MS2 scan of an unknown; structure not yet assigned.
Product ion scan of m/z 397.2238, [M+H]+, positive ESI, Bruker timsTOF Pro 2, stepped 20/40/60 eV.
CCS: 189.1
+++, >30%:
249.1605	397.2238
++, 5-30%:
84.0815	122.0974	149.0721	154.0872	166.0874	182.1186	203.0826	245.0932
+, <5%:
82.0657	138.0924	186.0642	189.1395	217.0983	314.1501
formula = C22H28N4O3
smiles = COc1ccc(-c2noc(CCCC(=O)N3CCC(N4CC=CC4)CC3)n2)cc1
